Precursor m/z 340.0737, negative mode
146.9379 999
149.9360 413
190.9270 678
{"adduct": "[M+Cl]-", "neutral_mass": "305.1043", "formula": "C14H16ClN5O", "instrument": "Orbitrap ID-X", "collision_energy": "20% (normalized)"}
